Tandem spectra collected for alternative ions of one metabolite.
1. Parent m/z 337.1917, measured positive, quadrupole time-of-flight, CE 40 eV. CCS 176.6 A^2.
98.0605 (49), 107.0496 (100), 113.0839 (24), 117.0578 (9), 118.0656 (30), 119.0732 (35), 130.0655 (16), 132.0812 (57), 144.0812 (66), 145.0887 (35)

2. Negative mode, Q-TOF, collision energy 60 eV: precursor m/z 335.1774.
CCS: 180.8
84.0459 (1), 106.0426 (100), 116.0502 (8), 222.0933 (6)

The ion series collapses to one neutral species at 336.1844 from 337.1917 as [M+H]+, 336.1847 from 335.1774 as [M-H]-.
What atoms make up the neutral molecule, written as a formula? C21H24N2O2. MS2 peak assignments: from the [M-H]- precursor, 222.0933 C15H12NO-; 116.0502 C8H6N-; 106.0426 C7H6O-. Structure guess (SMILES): O=C1CCCN1CCC1CN(Cc2cccc(O)c2)c2ccccc21.
